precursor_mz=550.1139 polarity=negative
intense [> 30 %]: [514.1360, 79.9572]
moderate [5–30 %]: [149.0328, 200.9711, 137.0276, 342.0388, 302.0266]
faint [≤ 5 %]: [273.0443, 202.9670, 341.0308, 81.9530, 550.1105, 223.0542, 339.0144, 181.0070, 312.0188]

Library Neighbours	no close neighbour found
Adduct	[M+Cl]-
Formula	C21H24F3N5O5S
Fragments	514.1360 C21H23F3N5O5S-, 149.0328 C5H4F3N2-, 79.9572 O3S-
Smiles	Cc1[nH]nc(C(F)(F)F)c1Cc1sc2c(c1C(=O)N1CC(C)(O)CO1)c(=O)n(C)c(=O)n2C(C)C
Instrument	Orbitrap ID-X, MSn scans merged into one pseudo-MS2
Collision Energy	NCE 15/20/40/60 merged
